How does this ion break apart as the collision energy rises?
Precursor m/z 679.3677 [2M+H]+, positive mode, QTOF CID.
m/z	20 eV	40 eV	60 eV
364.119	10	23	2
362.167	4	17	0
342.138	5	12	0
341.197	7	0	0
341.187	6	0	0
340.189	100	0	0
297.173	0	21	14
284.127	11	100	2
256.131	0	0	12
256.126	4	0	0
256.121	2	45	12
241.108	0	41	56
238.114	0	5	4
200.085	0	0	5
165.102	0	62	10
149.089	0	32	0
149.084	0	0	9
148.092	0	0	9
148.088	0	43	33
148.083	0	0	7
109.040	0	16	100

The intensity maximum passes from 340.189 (C17H22N7O+) at low energy to 109.040 (C5H5N2O+) at high energy.
1. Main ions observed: 340.189 C17H22N7O+; 284.127 C13H14N7O+; 256.131 C12H14N7+; 165.102 C9H13N2O+; 148.088 C8H10N3+; 109.040 C5H5N2O+
2. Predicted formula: C17H21N7O
3. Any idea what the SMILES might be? Cc1nn(C(C)(C)C)cc1C(=O)Nc1cccc(-n2nnnc2C)c1
4. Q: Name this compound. 1-tert-butyl-3-methyl-N-[3-(5-methyl-1H-1,2,3,4-tetrazol-1-yl)phenyl]-1H-pyrazole-4-carboxamide
